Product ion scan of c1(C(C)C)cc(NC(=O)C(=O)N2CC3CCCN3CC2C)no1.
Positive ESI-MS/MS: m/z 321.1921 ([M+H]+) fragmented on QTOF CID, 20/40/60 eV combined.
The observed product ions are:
Mz 69.992; ab 2; id C2NO2+
Mz 70.065; ab 2; id C4H8N+
Mz 72.081; ab 4; id C4H10N+
Mz 82.029; ab 3; id C4H4NO+
Mz 82.065; ab 4; id C5H8N+
Mz 84.081; ab 3; id C5H10N+
Mz 96.081; ab 11; id C6H10N+
Mz 111.092; ab 8; id C6H11N2+
Mz 111.104; ab 3; id C7H13N+
Mz 124.112; ab 9; id C8H14N+
Mz 139.123; ab 3; id C8H15N2+
Mz 141.139; ab 13; id C8H17N2+
Mz 153.066; ab 22; id C7H9N2O2+
Mz 167.119; ab 72; id C9H15N2O+
Mz 321.193; ab 100; id C16H25N4O3+
Ion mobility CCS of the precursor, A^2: 173.3
